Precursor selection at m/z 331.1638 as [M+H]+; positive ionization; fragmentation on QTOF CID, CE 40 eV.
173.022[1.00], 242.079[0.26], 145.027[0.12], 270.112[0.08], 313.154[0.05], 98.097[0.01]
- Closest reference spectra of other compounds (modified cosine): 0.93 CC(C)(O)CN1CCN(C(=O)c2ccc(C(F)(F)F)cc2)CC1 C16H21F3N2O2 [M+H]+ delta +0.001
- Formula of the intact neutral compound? C16H21F3N2O2
- For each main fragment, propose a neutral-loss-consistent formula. 242.079 C12H11F3NO+; 173.022 C8H4F3O+; 145.027 C7H4F3+
- Structure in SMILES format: C(N1CCN(C(=O)c2ccccc2C(F)(F)F)CC1)C(C)(C)O
